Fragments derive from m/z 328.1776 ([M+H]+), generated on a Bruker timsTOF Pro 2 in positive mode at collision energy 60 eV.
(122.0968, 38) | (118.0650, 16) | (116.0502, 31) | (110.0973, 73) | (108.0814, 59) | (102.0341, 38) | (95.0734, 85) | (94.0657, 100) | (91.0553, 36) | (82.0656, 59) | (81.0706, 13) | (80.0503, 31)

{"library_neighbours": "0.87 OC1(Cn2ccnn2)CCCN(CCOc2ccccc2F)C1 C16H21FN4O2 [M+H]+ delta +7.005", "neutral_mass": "327.1695", "formula": "C17H21N5O2", "fragments": "110.0973 C7H12N+; 108.0814 C7H10N+; 95.0734 C6H9N+; 94.0657 C6H8N+; 82.0656 C5H8N+", "groups": "alcohol, tertiary amine, nitrile, benzene ring, piperidine", "smiles": "N#Cc1ccc(OCCN2CCCC(O)(Cn3ccnn3)C2)cc1"}
